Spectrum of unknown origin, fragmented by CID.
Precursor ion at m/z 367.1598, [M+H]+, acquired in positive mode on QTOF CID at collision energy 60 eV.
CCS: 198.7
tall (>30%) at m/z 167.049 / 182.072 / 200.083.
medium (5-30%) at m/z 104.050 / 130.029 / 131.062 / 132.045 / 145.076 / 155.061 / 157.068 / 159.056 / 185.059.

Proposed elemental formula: C20H22N4OS
Suggested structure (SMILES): Cn1cc(NC(=O)N2CCC(c3ccsc3)CC2)c(-c2ccccc2)n1
